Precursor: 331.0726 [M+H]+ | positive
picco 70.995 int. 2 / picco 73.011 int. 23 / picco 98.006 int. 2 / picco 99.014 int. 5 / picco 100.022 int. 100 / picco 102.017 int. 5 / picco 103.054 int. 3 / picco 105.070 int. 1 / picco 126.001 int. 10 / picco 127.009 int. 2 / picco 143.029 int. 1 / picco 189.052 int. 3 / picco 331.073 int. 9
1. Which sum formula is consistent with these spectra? C14H13F3N2O2S
2. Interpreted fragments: 126.001 C5H4NOS+, 100.022 C4H6NS+, 99.014 C4H5NS+
3. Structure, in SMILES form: FC(F)(F)Oc1ccc(CCNC(=O)c2scnc2C)cc1
4. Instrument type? Bruker timsTOF Pro 2
5. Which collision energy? 40 eV
6. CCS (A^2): 169.1
